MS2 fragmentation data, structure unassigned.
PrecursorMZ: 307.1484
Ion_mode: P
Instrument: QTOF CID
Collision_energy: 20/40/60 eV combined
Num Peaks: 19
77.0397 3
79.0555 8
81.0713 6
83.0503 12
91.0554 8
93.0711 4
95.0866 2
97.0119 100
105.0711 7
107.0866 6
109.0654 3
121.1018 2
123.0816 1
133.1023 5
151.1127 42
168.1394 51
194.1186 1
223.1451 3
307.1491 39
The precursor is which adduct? [M+H]+
What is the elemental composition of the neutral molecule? C16H22N2O2S
Structure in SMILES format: C1CCCC12C(NC(=O)NCc1cccs1)C1CCOC12
